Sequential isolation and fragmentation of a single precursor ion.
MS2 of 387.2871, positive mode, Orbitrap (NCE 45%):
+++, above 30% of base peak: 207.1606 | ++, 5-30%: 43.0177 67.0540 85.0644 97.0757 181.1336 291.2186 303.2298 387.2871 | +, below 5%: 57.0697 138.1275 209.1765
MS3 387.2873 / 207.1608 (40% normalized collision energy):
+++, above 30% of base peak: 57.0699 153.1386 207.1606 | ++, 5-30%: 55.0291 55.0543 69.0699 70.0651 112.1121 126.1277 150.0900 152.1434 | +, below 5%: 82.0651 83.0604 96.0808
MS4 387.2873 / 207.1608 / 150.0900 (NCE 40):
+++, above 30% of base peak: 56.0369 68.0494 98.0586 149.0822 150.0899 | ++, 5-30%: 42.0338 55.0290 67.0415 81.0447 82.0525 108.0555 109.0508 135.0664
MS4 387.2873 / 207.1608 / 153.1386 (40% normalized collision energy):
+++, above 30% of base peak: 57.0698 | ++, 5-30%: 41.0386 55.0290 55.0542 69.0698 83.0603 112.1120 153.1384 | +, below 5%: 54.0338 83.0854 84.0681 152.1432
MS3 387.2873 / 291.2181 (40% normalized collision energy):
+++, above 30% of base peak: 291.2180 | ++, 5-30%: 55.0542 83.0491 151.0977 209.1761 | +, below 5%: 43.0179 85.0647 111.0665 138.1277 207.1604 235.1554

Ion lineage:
C21H35N6O+, minus C10H16N2O gives C11H19N4+, minus C4H9 gives C7H10N4+
C21H35N6O+, minus C10H16N2O gives C11H19N4+, minus C2H2N2 gives C9H17N2+
C21H35N6O+, minus C5H8N2 gives C16H27N4O+
{"adduct": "[M+H]+", "formula": "C21H34N6O", "smiles": "Cc1cc(C)n(Cc2nnc(N3CCC(C(C)(C)C)C3)n2CC2CCCO2)n1"}
